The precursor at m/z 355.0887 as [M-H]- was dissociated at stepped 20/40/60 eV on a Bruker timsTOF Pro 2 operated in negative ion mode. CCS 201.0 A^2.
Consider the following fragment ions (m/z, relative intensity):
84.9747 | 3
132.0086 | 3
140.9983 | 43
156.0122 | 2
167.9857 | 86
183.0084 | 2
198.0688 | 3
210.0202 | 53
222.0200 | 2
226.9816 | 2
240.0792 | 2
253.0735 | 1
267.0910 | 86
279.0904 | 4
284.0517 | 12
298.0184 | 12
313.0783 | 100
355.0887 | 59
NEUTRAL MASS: 356.0961
PRECURSOR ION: C16H20ClN2O3S-
FRAGMENTS: 313.0783 C14H18ClN2O2S-; 298.0184 C12H11ClN2O3S-; 284.0517 C13H15ClNO2S-; 279.0904 C14H16ClN2O2-; 267.0910 C13H16ClN2O2-; 167.9857 C7H3ClNO2-; 132.0086 C7H2NO2-
NEUTRAL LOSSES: C2H2O (ketene) to 313.0783
FORMULA: C16H21ClN2O3S
RDBE: 7
GROUPS: amide, thioether, benzene ring, aryl chloride
SMILES: CC(=O)N1CSCC1C(=O)Nc1ccc(OCC(C)C)c(Cl)c1
